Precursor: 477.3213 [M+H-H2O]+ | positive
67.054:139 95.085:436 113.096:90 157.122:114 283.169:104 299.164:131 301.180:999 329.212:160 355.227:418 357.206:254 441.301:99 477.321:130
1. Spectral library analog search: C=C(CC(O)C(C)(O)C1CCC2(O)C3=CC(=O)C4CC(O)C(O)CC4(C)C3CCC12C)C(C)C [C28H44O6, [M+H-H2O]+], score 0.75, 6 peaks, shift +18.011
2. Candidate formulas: C28H46O7 (+0.5 ppm), C29H45ClF2N2 (+1.3 ppm), C27H49F3S2 (+3.7 ppm); 41 CHNOPSFCl formulas within 5 ppm
3. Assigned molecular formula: C28H46O7
4. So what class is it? Steroids and steroid derivatives / Bile acids, alcohols and derivatives
5. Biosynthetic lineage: Terpenoids / Steroids / Ecdysteroids
6. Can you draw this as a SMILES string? CC(C)C(C)(O)CC(O)C(C)(O)C1CCC2(O)C3=CC(=O)C4CC(O)C(O)CC4(C)C3CCC12C
7. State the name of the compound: Panuosterone
8. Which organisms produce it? Tapinella panuoides
9. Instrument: Orbitrap ID-X
10. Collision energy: merged NCE 20/30/60
